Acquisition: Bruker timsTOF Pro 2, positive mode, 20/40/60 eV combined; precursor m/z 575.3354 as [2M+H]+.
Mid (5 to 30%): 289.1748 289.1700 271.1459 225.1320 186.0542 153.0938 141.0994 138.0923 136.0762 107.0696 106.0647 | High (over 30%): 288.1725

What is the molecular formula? C16H21N3O2
Report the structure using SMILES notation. CC1CC1N1CC(NC(=O)C(N)c2ccccc2)CC1=O
